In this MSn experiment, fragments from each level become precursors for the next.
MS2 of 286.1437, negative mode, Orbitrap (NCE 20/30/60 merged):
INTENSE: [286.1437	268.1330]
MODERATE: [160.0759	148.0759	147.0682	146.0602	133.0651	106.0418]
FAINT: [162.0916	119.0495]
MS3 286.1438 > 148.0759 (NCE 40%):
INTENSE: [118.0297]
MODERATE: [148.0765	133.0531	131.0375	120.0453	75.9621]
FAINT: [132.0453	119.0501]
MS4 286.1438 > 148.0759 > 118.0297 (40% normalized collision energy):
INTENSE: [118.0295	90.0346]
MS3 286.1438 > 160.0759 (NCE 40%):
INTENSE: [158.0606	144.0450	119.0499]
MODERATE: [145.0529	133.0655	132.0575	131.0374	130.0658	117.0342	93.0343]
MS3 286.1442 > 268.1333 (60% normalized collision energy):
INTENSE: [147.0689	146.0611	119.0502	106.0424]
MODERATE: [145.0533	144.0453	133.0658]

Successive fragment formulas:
C17H20NO3- -(C8H10O2)-> C9H10NO- -(C2H6)-> C7H4NO-
C17H20NO3- -(C7H10O2)-> C10H10NO-
C17H20NO3- -(H2O)-> C17H18NO2-
1. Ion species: [M-H]-
2. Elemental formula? C17H21NO3
3. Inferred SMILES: CC(NCCc1ccc(O)cc1)C(O)c1ccc(O)cc1
4. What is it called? ritodrine
